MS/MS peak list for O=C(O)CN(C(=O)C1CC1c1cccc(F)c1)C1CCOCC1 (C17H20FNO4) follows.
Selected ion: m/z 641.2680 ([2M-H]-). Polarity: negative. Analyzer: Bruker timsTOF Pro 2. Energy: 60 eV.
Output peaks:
Dominant, 30-100%	135.061 [C9H8F-]	161.041 [C10H6FO-]	163.056 [C10H8FO-]	192.083 [C11H11FNO-]	276.140 [C16H19FNO2-]	320.130 [C17H19FNO4-]
Intermediate, 5-30%	95.030 [C6H4F-]	109.045 [C7H6F-]	147.061 [C10H8F-]	148.033 [C9H5FO-]	149.077	180.103 [C10H14NO2-]	189.108	191.075	246.129 [C15H17FNO-]	248.145 [C15H19FNO-]
CCS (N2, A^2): 247.7
